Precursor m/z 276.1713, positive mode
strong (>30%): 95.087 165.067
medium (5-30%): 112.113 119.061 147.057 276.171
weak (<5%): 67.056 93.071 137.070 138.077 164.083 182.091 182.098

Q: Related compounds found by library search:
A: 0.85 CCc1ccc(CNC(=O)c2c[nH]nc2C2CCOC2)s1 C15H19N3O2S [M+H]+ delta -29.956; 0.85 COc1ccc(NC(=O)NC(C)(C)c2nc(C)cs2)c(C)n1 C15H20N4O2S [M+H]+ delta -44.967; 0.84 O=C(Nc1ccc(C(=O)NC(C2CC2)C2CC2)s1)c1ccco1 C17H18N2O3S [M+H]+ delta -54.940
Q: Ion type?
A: [M+H]+
Q: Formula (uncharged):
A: C15H21N3O2
Q: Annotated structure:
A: O=C(NC(C1CC1)C1CC1)c1c[nH]nc1C1CCOC1
Q: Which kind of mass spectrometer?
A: Bruker timsTOF Pro 2
Q: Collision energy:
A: 20 eV
Q: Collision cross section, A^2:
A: 166.6
